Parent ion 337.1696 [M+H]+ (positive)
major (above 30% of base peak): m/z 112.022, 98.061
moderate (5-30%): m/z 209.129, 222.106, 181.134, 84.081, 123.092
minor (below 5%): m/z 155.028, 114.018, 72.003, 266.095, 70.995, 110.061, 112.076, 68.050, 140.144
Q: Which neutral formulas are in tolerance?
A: C14H18F2N8 (+0.2 ppm), C10H23F3N4O5 (+0.8 ppm), C16H24N4O2S (+1.0 ppm); 43 CHNOPSFCl formulas within 10 ppm
Q: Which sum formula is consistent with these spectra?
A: C16H24N4O2S
Q: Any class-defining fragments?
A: 84.081 = tetrahydropyridinium (piperidine type)
Q: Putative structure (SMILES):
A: Cc1csc(CNC(=O)C2CCCN(C(=O)N3CCCC3)C2)n1
Q: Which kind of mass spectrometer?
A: Bruker timsTOF Pro 2
Q: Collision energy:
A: 40 eV
Q: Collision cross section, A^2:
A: 182.4
